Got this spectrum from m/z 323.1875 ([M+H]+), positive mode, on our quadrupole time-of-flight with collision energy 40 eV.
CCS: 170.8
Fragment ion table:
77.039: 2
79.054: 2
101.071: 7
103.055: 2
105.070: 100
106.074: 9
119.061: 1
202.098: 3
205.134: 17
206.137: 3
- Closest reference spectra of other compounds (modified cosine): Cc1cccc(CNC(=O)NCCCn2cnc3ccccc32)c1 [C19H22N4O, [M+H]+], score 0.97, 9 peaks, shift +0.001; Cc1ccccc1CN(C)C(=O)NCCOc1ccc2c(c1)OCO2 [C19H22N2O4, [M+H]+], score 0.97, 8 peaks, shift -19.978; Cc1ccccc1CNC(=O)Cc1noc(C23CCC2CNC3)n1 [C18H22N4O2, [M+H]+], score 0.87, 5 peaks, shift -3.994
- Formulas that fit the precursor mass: C16H31FOS2 (+0.6 ppm), C19H22N4O (+2.7 ppm), C9H20F2N10O (+3.9 ppm), C18H26O5 (+6.8 ppm), C13H27ClN4O3 (+9.5 ppm); 24 CHNOPSFCl formulas within 10 ppm
- What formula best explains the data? C19H22N4O
- Resolved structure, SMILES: Cc1ccccc1CNC(=O)NCCCn1cnc2ccccc21
